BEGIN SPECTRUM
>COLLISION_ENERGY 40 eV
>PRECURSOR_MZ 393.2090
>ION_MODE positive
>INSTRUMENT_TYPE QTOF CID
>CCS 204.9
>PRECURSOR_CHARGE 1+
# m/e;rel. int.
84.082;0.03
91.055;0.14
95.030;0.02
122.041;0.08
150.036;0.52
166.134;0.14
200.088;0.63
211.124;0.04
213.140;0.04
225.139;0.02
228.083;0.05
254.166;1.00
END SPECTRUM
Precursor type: [M+H]+
Anyone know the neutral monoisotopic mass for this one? 392.2012
Write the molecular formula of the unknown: C23H25FN4O
Major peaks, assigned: 228.083 C14H11FNO+, 200.088 C13H11FN+, 150.036 C8H5FNO+, 122.041 C7H5FN+, 91.055 C7H7+
Anyone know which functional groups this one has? amide, tertiary amine, benzene ring, piperidine, pyrazole, aryl fluoride
Inferred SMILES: Cn1nccc1C1CCN(C(C(=O)Nc2ccc(F)cc2)c2ccccc2)CC1
